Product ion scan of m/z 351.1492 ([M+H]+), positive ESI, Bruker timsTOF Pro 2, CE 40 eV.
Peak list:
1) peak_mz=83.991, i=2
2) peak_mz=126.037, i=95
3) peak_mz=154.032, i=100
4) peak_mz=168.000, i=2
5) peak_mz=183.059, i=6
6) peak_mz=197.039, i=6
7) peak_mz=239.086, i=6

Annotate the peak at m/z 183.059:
C8H11N2OS+
Seeing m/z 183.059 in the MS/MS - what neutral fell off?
C8H12N2O2
Which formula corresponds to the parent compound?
C16H22N4O3S
Assigned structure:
CCCc1ncc(C(=O)N2CCOCC2c2nnc(C(C)C)o2)s1
